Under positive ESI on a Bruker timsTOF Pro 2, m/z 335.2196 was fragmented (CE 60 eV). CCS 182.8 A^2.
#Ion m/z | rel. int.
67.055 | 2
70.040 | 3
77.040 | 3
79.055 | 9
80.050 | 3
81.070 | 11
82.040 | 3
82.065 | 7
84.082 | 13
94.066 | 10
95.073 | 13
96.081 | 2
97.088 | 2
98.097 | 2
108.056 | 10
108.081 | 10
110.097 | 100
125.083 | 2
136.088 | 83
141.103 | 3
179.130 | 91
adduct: [M+H]+
neutral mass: 334.2117
precursor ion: C16H27N6O2+
diagnostic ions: 84.082 = tetrahydropyridinium (piperidine type)
formula: C16H26N6O2
groups: amide; lactam; tertiary amine; piperidine
smiles: O=C(CN1CCCC(Cn2cncn2)C1)NC1CCCCNC1=O
